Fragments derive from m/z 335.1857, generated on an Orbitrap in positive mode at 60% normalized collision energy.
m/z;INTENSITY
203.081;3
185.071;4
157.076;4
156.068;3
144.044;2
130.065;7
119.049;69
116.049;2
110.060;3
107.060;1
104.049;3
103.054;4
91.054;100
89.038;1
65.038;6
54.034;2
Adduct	[M+H]+
Neutral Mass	334.1794
Precursor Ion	C20H23N4O+
Fragments	185.071 C11H9N2O+, 157.076 C10H9N2+, 130.065 C9H8N+, 119.049 C8H7O+, 103.054 C8H7+, 91.054 C7H7+
Diagnostic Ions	91.054 = benzyl/tropylium
Formula	C20H22N4O
Rdbe	12
Groups	amide; benzene ring; pyridine; imidazole
Smiles	CC(C)N(Cc1ccccn1)C(=O)c1cccc(Cn2ccnc2)c1
